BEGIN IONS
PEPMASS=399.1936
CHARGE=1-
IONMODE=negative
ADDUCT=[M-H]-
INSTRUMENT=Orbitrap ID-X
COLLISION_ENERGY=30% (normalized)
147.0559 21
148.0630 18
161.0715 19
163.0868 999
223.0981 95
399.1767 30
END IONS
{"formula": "C23H24N6O", "fragments": "223.0981 C13H11N4-", "groups": "amide, benzene ring, pyridine, imidazole", "smiles": "Cc1ccc(-c2nc3cnccn3c2NCCC(=O)NC(C)c2ccccn2)cc1"}
